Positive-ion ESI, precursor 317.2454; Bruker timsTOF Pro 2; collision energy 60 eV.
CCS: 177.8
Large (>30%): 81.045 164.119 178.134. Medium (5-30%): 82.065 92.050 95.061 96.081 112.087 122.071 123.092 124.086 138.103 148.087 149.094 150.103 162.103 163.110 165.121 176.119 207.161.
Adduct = [M+H]+
Neutral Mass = 316.2375
Formula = C17H28N6
Fragments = 178.134 C10H16N3+; 164.119 C9H14N3+; 162.103 C9H12N3+; 82.065 C5H8N+; 81.045 C4H5N2+
Smiles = CC(C)c1nc(C2CCCCN2Cc2nccn2C(C)C)n[nH]1
Name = 2-[5-(propan-2-yl)-1H-1,2,4-triazol-3-yl]-1-{[1-(propan-2-yl)-1H-imidazol-2-yl]methyl}piperidine
